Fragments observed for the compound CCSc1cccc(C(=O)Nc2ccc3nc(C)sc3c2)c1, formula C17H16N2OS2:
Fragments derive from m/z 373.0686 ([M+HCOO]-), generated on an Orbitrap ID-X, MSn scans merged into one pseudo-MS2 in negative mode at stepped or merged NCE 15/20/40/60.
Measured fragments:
41.998 25
108.004 916
109.012 31
110.991 20
123.998 24
189.013 85
297.016 55
298.024 218
327.063 999
